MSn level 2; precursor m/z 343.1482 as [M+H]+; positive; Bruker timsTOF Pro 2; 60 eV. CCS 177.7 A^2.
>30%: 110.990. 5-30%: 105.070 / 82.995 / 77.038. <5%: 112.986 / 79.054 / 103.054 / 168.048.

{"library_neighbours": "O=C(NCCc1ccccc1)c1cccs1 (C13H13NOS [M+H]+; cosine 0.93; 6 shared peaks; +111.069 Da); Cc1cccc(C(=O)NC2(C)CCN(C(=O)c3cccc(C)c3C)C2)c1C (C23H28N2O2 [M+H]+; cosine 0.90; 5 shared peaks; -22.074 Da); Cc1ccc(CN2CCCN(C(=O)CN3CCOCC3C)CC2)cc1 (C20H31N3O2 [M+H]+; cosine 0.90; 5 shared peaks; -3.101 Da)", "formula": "C19H22N2O2S", "precursor_ion": "C19H23N2O2S+", "smiles": "Cc1cccc(CC(=O)N2CCCN(C(=O)c3ccsc3)CC2)c1"}
